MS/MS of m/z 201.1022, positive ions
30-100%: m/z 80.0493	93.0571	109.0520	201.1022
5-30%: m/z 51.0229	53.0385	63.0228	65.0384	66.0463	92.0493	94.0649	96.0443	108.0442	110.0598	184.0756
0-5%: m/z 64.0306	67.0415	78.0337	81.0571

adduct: [M+H]+
candidate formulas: C12H12N2O (-0.2 ppm), C4H14ClFN6 (-1.6 ppm)
formula: C12H12N2O
fragments: 110.0598 C6H8NO+, 109.0520 C6H7NO+, 94.0649 C6H8N+, 93.0571 C6H7N+, 92.0493 C6H6N+, 80.0493 C5H6N+, 66.0463 C5H6+, 65.0384 C5H5+
smiles: Oc1ccccc1NCc1ccccn1
instrument: Orbitrap ID-X, MSn scans merged into one pseudo-MS2
collision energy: merged NCE 20/30/40/60
